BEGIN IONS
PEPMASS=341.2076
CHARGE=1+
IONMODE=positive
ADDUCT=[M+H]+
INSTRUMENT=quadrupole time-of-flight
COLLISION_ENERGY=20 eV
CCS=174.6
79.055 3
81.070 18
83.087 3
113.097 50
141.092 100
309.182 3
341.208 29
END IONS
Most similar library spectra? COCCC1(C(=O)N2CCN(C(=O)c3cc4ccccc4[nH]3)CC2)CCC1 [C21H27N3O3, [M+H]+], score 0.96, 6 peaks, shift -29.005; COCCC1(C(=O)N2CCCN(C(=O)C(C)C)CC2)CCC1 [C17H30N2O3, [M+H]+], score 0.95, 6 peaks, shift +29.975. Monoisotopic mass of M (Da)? 340.1998. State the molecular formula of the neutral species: C17H28N2O5. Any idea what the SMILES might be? COCCC1(C(=O)N2CCN(C3(C(=O)O)CCOC3)CC2)CCC1.
